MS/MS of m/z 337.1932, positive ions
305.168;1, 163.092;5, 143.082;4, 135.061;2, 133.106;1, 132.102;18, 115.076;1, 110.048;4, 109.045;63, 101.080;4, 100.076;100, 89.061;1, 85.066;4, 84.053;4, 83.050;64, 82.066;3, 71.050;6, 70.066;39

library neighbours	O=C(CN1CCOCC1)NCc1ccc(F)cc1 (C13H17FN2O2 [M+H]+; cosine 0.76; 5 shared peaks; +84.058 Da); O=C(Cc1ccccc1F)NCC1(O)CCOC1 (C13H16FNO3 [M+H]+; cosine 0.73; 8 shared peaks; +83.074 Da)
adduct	[M+H]+
formula	C18H25FN2O3
diagnostic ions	109.045 = fluorobenzyl
rdbe	7
groups	methoxy, urea, benzene ring, aryl fluoride
smiles	COC1CCOCC1NC(=O)NCC1(c2ccc(F)cc2)CCC1
instrument	Bruker timsTOF Pro 2
collision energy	40 eV
ccs	172.2
